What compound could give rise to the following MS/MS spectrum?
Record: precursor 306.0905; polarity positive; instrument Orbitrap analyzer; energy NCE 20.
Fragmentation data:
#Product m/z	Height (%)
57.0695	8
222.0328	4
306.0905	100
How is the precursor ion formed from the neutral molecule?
[M+H]+
Formula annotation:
C14H15N3O3S
Putative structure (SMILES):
CC(C)(C)C(=O)Nc1nnc(-c2ccc3c(c2)OCO3)s1
